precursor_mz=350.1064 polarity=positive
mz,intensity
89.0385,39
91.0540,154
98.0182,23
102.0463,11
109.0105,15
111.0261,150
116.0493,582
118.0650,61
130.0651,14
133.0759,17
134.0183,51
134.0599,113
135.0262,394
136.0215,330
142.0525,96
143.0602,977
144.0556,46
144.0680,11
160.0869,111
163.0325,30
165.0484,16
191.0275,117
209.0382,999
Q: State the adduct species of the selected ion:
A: [M+H]+
Q: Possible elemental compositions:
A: C11H25Cl2N3O3S (-0.7 ppm), C9H19Cl2F2N7O (-1.4 ppm), C18H15N5OS (-1.7 ppm), C12H20ClF4N3S (-3.3 ppm); 37 CHNOPSFCl formulas within 5 ppm
Q: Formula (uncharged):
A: C18H15N5OS
Q: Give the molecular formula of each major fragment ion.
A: 191.0275 C9H7N2OS+; 160.0869 C9H10N3+; 143.0602 C9H7N2+; 142.0525 C9H6N2+; 118.0650 C8H8N+; 116.0493 C8H6N+
Q: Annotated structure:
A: Cc1ccc(-c2cc(C(=O)NN=Cc3c[nH]c4ccccc34)n[nH]2)s1
Q: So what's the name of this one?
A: N'-(1H-indol-3-ylmethylene)-3-(5-methyl-2-thienyl)-1H-pyrazole-5-carbohydrazide
Q: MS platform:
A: Orbitrap ID-X
Q: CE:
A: 60% (normalized)
